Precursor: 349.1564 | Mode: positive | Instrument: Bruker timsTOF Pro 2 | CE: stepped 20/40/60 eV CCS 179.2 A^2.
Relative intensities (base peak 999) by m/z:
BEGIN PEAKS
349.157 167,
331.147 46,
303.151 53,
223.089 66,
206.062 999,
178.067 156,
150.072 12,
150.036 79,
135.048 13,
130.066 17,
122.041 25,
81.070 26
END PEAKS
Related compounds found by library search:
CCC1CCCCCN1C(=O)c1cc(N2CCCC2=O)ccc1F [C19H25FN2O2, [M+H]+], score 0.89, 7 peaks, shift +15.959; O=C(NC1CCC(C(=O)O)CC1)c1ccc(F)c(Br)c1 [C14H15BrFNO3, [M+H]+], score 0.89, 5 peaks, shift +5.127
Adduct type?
[M+H]+
Formula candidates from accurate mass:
C18H21FN2O4 (+1.7 ppm), C12H22FN6O3P (+4.7 ppm), C10H22F2N4O7 (+10.0 ppm); 69 CHNOPSFCl formulas within 10 ppm
Formula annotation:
C18H21FN2O4
Which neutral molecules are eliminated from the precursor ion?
CH2O2 (formic acid (or H2O + CO)) to 303.151
Please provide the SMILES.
c1cc(F)c(C(=O)NC2CCC(C(=O)O)CC2)cc1N1CCCC1=O
